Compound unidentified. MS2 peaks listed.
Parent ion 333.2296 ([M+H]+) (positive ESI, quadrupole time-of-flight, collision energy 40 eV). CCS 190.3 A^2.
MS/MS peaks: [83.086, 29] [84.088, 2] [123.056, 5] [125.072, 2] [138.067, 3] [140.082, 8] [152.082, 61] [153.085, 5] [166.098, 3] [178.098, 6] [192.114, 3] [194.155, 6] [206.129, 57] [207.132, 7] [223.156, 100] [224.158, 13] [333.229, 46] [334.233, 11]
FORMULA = C18H28N4O2
GROUPS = amide, methoxy, aniline nitrogen, piperidine, pyrimidine
SMILES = COc1nc(C)cc(N2CCC(NC(=O)C3CCCCC3)CC2)n1
